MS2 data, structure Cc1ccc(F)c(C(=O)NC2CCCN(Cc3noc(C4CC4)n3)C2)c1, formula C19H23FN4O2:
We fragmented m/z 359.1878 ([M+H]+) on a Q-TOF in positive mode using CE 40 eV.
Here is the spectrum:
81.058	4
82.065	2
94.065	2
96.082	100
114.093	4
137.040	40
138.103	3
206.099	2
206.130	3
218.099	6
220.114	18
249.140	34
Ion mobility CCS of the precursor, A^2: 189.5
